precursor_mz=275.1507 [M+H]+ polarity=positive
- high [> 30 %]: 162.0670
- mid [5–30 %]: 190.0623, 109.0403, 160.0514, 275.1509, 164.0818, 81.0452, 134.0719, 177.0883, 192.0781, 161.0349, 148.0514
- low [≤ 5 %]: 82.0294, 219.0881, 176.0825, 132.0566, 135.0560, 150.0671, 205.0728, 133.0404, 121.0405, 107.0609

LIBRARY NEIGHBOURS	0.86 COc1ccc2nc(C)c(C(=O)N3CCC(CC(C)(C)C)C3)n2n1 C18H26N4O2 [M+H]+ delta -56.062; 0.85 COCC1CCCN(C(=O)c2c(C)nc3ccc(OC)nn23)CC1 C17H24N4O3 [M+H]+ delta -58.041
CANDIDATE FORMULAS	C6H20ClFN8O (+0.6 ppm), C14H18N4O2 (+1.6 ppm), C14H26OS2 (+3.3 ppm); 12 CHNOPSFCl formulas within 10 ppm
FORMULA	C14H18N4O2
PRECURSOR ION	C14H19N4O2+
SMILES	C=C(C)CN(C)C(=O)c1c(C)nc2ccc(OC)nn12
NAME	6-methoxy-N,2-dimethyl-N-(2-methylprop-2-en-1-yl)imidazo[1,2-b]pyridazine-3-carboxamide
INSTRUMENT	Bruker timsTOF Pro 2
COLLISION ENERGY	40 eV
CCS	161.3
